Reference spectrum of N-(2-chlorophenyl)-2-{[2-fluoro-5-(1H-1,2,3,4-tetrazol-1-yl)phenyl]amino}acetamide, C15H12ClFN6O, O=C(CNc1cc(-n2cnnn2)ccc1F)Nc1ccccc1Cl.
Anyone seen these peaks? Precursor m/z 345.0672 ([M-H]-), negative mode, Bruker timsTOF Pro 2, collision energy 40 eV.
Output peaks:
s > 30 %	162.048 / 149.040 / 126.012 [C6H5ClN-]
m 5–30 %	122.029 / 144.057 / 135.037 [C7H4FN2-] / 160.033 / 90.034 [C6H4N-] / 190.044
w ≤ 5 %	134.028 / 223.056 / 129.033 / 117.046 [C7H5N2-] / 142.041 / 115.031
CCS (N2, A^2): 179.5
